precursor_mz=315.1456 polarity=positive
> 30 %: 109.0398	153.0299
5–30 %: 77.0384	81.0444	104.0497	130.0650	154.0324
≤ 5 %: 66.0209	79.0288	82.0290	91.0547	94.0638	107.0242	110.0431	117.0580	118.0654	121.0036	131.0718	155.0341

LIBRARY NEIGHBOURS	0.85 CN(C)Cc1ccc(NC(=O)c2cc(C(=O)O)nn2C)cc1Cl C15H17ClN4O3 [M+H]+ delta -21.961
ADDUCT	[M+H]+
NEUTRAL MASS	314.1379
FORMULA	C16H18N4O3
SMILES	Cn1nc(C(=O)O)cc1C(=O)NC1CC(Nc2ccccc2)C1
INSTRUMENT	Bruker timsTOF Pro 2
COLLISION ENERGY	60 eV
CCS	180.2
